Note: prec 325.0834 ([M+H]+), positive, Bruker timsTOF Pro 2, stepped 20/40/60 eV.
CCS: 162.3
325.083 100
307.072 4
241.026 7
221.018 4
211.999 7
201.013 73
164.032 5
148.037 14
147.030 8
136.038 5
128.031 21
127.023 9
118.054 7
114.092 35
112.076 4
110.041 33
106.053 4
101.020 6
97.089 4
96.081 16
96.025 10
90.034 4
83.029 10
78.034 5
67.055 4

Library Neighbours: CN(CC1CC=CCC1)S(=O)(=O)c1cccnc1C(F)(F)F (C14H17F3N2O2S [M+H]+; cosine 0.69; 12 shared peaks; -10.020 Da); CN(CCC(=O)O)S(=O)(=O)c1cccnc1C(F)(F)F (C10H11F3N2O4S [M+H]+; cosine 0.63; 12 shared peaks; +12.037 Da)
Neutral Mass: 324.0755
Formula: C12H15F3N2O3S
Groups: alcohol; sulfonamide; pyridine; trifluoromethyl
Smiles: CN(CC1(O)CCC1)S(=O)(=O)c1cccnc1C(F)(F)F
